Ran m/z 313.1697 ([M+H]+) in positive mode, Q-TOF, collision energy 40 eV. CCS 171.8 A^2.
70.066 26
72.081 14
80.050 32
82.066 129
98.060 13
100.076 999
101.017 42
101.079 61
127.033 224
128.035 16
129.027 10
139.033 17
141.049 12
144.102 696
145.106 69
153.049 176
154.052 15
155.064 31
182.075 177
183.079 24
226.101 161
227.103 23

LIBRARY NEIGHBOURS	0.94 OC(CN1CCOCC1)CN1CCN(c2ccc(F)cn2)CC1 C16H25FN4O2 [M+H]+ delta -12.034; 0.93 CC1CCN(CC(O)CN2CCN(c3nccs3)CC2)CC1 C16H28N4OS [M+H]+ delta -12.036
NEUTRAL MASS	312.1620
FORMULA	C14H24N4O2S
FRAGMENTS	226.101 C10H16N3OS+, 182.075 C8H12N3S+, 153.049 C7H9N2S+, 144.102 C7H14NO2+, 127.033 C5H7N2S+, 101.017 C3H5N2S+, 100.076 C5H10NO+, 82.066 C5H8N+
DIAGNOSTIC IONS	100.076 = methylene-morpholinium
GROUPS	alcohol, tertiary amine, piperazine, morpholine, thiazole
SMILES	OC(CN1CCOCC1)CN1CCN(c2nccs2)CC1
